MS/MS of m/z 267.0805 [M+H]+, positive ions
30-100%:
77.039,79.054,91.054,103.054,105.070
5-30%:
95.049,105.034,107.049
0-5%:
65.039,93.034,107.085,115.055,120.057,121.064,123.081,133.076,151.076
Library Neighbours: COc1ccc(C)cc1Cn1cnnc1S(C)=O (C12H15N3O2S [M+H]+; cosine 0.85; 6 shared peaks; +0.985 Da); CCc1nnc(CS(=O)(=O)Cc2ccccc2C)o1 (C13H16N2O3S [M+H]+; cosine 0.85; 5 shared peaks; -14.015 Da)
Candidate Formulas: C12H11F5O (+0.8 ppm), C12H14N2O3S (+2.7 ppm), C9H12F6O2 (-3.5 ppm), C10H19O4PS (-3.5 ppm), C15H10F4 (+5.1 ppm); 32 CHNOPSFCl formulas within 10 ppm
Formula: C12H14N2O3S
Fragments: 107.085 C8H11+, 107.049 C7H7O+, 105.070 C8H9+, 105.034 C7H5O+, 103.054 C8H7+, 91.054 C7H7+, 79.054 C6H7+, 77.039 C6H5+
Groups: methoxy, benzene ring, imidazole
Smiles: CCc1ccc(OC)c(S(=O)(=O)n2ccnc2)c1
Instrument: Bruker timsTOF Pro 2
Collision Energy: 40 eV
Ccs: 157.6
